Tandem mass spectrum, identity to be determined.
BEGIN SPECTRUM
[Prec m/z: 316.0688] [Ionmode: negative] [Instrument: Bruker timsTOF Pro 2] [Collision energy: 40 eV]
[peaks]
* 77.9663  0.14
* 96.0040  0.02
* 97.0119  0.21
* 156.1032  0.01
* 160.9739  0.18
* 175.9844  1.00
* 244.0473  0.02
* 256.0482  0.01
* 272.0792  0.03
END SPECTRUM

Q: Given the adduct [M-H]-, what is the neutral mass? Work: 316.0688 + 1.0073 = 317.0761 Da.
10 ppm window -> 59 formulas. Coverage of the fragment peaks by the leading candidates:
C12H19Cl2F2NO2 0.0 ppm, 100%
C11H13F2N5O2S +0.9 ppm, 100%
C13H19NO4S2 +1.7 ppm, 100%
C10H15ClF3N3O3 +2.1 ppm, 100%
In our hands C13H19NO4S2 and C12H19Cl2F2NO2 covered the product ions equally; we went with C13H19NO4S2 (+1.7 ppm, RDBE 5).
Major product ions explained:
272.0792 C12H18NO2S2-, loss of carbon dioxide (CO2)
175.9844 C5H6NO2S2-, loss of C8H12O2
160.9739 C5H5O2S2-, loss of C8H13NO2
97.0119 C5H5S-, loss of C8H13NO4S
77.9663 NO2S-, loss of C13H18O2S
Structural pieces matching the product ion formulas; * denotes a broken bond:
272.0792 *CCC1CCN(S(=O)(=O)c2sccc2C)CC1
175.9844 *N(*)S(=O)(=O)c1sccc1C
160.9739 *S(=O)(=O)c1sccc1C
97.0119 *c1sccc1C
The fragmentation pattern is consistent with Cc1ccsc1S(=O)(=O)N1CCC(CCC(=O)O)CC1, formula C13H19NO4S2.
